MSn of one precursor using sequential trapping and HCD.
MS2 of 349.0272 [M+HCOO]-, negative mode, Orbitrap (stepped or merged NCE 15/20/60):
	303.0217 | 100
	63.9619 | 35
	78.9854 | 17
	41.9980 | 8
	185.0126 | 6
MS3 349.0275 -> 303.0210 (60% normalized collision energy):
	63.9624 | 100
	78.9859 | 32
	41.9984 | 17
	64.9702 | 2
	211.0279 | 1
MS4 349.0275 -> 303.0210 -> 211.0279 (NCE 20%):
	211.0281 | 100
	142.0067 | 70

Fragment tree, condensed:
C12H14ClN2O6S- -(CH2O2)-> C11H12ClN2O4S- -(C2H4O2S)-> C9H8ClN2O2-
Give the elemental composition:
C11H13ClN2O4S
Structure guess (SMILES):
c1(OC)ncc(C(=O)NC2CCS(=O)(=O)C2)cc1Cl
